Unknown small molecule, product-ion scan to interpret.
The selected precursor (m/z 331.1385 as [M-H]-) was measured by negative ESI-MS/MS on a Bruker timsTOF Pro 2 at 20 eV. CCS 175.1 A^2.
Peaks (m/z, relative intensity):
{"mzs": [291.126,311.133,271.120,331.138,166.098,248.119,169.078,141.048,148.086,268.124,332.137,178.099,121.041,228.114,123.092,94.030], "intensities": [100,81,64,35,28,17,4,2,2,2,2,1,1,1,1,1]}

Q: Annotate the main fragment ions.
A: 311.133 C14H17F2N4O2-; 291.126 C14H16FN4O2-; 271.120 C14H15N4O2-
Q: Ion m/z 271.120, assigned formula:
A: C14H15N4O2-
Q: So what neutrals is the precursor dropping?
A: FH (hydrogen fluoride) to 311.133
Q: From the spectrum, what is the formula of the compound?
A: C14H19F3N4O2
Q: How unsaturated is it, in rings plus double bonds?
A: 6
Q: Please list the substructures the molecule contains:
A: amide; pyrrolidine; pyrazole; trifluoromethyl
Q: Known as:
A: (3S,4S)-1-(3-tert-butyl-1H-pyrazole-5-carbonyl)-4-(trifluoromethyl)pyrrolidine-3-carboxamide
Q: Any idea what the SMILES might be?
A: CC(C)(C)c1cc(C(=O)N2CC(C(N)=O)C(C(F)(F)F)C2)[nH]n1
